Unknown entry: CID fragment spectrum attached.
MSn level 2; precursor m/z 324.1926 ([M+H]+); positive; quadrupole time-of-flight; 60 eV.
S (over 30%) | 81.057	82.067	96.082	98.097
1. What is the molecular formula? C16H25N3O4
2. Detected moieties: amide; lactam; methoxy
3. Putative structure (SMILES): COC1CCCCN(CC(=O)NCCc2c(C)noc2C)C1=O
